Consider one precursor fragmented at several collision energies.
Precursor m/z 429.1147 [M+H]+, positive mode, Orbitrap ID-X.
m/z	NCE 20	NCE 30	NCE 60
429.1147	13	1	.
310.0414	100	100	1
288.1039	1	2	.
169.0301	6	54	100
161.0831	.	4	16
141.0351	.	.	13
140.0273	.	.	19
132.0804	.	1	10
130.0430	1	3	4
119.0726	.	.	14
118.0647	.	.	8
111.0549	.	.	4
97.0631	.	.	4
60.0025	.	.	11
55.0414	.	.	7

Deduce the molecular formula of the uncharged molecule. C21H21ClN4O2S. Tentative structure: Cc1cc(OCc2nnc(SCC(=O)N3CCc4ccccc43)n2C)ccc1Cl.
